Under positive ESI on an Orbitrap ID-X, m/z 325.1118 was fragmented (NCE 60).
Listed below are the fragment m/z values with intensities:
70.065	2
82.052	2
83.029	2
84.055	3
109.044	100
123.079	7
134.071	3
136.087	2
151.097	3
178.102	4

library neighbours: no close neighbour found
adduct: [M+H]+
neutral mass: 324.1056
candidate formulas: C7H20ClF2N6O2P (+1.0 ppm), C14H17FN4O2S (-3.4 ppm), C14H23ClFO3P (-3.7 ppm); 32 CHNOPSFCl formulas within 5 ppm
formula: C14H17FN4O2S
groups: sulfonamide, benzene ring, pyrrolidine, aryl fluoride
name: 3-{1-[(3-FLUOROPHENYL)METHANESULFONYL]PYRROLIDIN-2-YL}-5-METHYL-4H-1,2,4-TRIAZOLE
smiles: Cc1nc(C2CCCN2S(=O)(=O)Cc2cccc(F)c2)n[nH]1
